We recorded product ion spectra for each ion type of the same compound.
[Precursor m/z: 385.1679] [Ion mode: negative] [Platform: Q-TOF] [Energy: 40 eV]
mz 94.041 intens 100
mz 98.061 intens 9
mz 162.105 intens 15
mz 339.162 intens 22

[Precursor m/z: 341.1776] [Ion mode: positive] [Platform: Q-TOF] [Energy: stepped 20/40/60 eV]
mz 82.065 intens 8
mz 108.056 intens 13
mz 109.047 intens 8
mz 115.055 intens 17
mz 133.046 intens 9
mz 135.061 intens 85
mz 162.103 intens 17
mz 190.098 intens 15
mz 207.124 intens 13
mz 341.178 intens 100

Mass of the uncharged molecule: 340.1697 from 385.1679 as [M+HCOO]-; 340.1703 from 341.1776 as [M+H]+.
- Candidate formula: C19H21FN4O
- Fragment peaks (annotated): from the [M+HCOO]- precursor, 339.162 C19H20FN4O-, 98.061 C5H8NO-, 94.041 C4H4N3-
- Elucidated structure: O=C(NC1CCc2ccc(F)cc21)C1CCN(c2cnccn2)CC1
